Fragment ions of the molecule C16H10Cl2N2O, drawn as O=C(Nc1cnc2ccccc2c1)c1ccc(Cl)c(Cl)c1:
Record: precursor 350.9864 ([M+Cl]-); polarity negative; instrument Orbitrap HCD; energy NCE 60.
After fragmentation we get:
{41.9981, 50}
{144.9610, 100}
{169.0398, 67}
